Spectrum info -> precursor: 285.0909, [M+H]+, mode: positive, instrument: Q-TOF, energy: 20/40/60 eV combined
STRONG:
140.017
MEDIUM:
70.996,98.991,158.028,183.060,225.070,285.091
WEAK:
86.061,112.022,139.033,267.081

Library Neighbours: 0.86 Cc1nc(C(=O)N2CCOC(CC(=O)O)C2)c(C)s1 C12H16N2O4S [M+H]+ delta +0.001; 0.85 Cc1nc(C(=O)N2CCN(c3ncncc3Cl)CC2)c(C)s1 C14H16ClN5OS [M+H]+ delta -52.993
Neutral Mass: 284.0831
Formula: C12H16N2O4S
Fragments: 225.070 C10H13N2O2S+, 183.060 C8H11N2OS+, 140.017 C6H6NOS+
Smiles: c1(C)nc(C(=O)N2CCOCC2CC(=O)O)c(C)s1
